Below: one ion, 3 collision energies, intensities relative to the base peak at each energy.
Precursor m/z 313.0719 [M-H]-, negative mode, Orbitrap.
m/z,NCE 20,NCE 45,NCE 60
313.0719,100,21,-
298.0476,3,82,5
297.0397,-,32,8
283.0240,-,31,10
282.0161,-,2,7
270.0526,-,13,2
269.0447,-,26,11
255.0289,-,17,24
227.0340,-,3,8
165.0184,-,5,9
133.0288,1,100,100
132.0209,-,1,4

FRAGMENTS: 298.0476 C16H10O6-; 297.0397 C16H9O6-; 283.0240 C15H7O6-; 270.0526 C15H10O5-; 269.0447 C15H9O5-; 255.0289 C14H7O5-
FORMULA: C17H14O6
SMILES: c1(OC)cc(OC)cc2oc(-c3ccc(O)c(O)c3)cc(=O)c12
